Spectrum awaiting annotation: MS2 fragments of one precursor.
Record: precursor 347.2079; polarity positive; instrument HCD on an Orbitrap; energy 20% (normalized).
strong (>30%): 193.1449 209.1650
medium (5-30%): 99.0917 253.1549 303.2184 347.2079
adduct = [M+H]+
neutral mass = 346.2005
precursor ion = C18H27N4O3+
fragments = 253.1549 C13H21N2O3+, 209.1650 C12H21N2O+, 193.1449 C10H17N4+
formula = C18H26N4O3
rdbe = 8
groups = carboxylic acid; amide; tertiary amine; piperazine
smiles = O=C(O)C(C(=O)N1CCN(CCc2cnccn2)CC1)C1CCCC1
